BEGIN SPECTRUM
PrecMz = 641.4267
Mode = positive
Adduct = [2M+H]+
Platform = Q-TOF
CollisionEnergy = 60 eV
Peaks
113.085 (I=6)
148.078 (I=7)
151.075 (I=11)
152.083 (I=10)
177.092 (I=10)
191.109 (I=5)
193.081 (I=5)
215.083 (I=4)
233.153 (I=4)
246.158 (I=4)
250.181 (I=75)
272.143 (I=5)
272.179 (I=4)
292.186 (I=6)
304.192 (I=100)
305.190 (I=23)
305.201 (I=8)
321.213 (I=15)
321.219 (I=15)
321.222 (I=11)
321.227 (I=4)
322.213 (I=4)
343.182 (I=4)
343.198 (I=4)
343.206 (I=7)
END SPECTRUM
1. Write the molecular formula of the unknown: C18H28N2O3
2. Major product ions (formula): 321.219 C18H29N2O3+, 304.192 C18H26NO3+, 250.181 C15H24NO2+, 177.092 C11H13O2+, 151.075 C9H11O2+
3. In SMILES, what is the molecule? COc1ccc(CCC2CCCCN2C(=O)CCN)cc1OC
